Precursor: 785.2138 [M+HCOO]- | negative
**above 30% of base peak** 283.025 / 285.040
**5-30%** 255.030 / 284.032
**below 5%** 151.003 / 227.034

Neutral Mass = 740.2164
Formula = C33H40O19
Class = Phenylpropanoids and polyketides / Flavonoids
Np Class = Shikimates and Phenylpropanoids > Flavonoids > Flavonols
Smiles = CC1OC(Oc2c(-c3ccc(O)cc3)oc3cc(OC4OC(C)C(O)C(O)C4OC4OC(CO)C(O)C(O)C4O)cc(O)c3c2=O)C(O)C(O)C1O
Name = Grosvenorine
Main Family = Crassulaceae
Instrument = Orbitrap ID-X
Collision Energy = 60% (normalized)
